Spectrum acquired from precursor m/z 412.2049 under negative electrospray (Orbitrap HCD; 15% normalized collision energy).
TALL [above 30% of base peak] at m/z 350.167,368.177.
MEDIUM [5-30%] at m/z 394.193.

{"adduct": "[M-H]-", "formula": "C21H28BN3O5", "class": "Amino acids, peptides, and analogues", "name": "Delanzomib", "smiles": "CC(C)CC(NC(=O)C(NC(=O)c1cccc(-c2ccccc2)n1)C(C)O)B(O)O"}
